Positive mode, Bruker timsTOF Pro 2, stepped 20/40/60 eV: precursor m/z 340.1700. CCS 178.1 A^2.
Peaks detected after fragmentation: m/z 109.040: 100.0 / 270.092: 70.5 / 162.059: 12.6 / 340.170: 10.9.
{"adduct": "[M+H]+", "formula": "C16H25N3O3S", "smiles": "CCC(CC)n1nc(C)cc1C(=O)N1CC2CS(=O)(=O)CC2C1"}
